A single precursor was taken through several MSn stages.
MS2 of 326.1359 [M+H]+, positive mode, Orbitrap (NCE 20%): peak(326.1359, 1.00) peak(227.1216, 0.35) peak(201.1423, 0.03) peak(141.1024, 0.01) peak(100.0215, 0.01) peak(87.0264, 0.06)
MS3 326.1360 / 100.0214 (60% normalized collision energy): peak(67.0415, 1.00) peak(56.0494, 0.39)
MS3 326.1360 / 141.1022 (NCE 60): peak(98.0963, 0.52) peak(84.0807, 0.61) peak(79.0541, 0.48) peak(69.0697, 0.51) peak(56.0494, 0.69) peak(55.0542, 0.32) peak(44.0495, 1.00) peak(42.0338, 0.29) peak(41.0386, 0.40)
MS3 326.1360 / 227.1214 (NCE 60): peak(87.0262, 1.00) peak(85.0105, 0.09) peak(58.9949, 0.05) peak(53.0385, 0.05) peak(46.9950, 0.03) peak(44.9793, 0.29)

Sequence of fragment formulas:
C15H24N3OS2+, minus C11H18N2OS gives C4H6NS+
C15H24N3OS2+, minus C8H11NS2 gives C7H13N2O+
C15H24N3OS2+, minus C4H5NS gives C11H19N2OS+
formula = C15H23N3OS2
smiles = c1ccsc1NC(=O)NCC1CCN(C2CCSC2)CC1
